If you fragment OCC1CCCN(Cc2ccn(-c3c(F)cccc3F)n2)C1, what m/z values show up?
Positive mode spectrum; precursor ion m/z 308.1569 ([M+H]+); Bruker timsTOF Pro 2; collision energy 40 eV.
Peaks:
large (30-100%): 193.058 [C10H7F2N2+]
medium (5-30%): 140.031, 153.039
small (0-5%): 166.047, 173.052
CCS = 169.5
